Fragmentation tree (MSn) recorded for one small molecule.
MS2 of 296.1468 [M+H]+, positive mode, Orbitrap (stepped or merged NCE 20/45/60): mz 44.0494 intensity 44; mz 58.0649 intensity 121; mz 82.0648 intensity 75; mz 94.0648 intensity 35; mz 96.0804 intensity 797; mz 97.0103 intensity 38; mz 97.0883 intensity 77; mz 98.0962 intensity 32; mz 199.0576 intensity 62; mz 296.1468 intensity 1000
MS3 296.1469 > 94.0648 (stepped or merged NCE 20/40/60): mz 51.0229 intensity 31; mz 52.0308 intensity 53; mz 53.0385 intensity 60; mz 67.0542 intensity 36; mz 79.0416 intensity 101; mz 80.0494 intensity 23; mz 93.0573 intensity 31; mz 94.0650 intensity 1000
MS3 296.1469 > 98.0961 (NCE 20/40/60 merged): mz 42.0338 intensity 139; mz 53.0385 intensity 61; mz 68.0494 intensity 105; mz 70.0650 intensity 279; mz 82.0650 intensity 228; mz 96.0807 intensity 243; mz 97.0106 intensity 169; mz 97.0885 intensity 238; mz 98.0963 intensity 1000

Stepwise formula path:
C19H22NS+ -(C13H14S)-> C6H8N+
C19H22NS+ -(C13H10S)-> C6H12N+
- Best-fit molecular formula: C19H21NS
- What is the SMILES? CN1CCC(=C2c3ccccc3CCc3sccc32)CC1
- State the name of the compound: Pizotifen
